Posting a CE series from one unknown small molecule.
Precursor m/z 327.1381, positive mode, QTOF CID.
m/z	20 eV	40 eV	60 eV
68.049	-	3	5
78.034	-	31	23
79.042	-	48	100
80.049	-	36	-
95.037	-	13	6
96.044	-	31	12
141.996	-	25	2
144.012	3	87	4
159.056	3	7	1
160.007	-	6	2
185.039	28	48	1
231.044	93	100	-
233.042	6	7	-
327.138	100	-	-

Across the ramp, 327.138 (C15H23N2O4S+) is the base peak at the low end and 79.042 (C5H5N+) at the high end.
1. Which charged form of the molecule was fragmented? [M+H]+
2. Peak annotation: 231.044 C8H11N2O4S+, 144.012 C5H6NO2S+, 141.996 C5H4NO2S+, 96.044 C5H6NO+, 95.037 C5H5NO+, 80.049 C5H6N+, 79.042 C5H5N+, 78.034 C5H4N+
3. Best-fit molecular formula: C15H22N2O4S
4. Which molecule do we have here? cycloheptyl 2-(N-methylpyridine-3-sulfonamido)acetate
5. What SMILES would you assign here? C1CCCC(OC(=O)CN(C)S(=O)(=O)c2cccnc2)CC1
